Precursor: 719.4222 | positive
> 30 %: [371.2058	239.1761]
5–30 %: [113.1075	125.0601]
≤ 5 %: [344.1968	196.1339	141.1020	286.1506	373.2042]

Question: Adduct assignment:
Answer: [2M+Na]+
Question: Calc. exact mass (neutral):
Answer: 348.2161
Question: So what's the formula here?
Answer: C18H28N4O3
Question: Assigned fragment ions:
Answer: 371.2058 C18H28N4NaO3+; 239.1761 C13H23N2O2+; 113.1075 C6H13N2+
Question: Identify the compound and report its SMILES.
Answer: CC1OCCCC1C(=O)N1CCCN(Cc2noc(C3CC3)n2)CC1
Question: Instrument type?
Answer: Bruker timsTOF Pro 2
Question: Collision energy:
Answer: 40 eV
Question: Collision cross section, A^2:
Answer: 264.1
